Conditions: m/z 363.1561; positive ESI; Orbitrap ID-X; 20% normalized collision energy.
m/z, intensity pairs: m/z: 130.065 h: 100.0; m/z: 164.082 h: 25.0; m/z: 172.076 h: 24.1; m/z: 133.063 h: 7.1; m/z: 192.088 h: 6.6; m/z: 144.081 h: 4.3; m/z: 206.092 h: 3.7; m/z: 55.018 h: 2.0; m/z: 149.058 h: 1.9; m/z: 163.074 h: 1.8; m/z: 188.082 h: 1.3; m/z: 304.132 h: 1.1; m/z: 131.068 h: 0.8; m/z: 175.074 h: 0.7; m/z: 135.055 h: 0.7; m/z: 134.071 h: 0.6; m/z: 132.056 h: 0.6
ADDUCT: [M+H]+
NEUTRAL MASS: 362.1491
PRECURSOR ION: C19H19N6O2+
FORMULA: C19H18N6O2
SMILES: COc1ccc(NC(=O)CCc2c[nH]c3ccccc23)cc1-n1cnnn1
NAME: 3-(1H-indol-3-yl)-N-[4-methoxy-3-(1H-tetrazol-1-yl)phenyl]propanamide
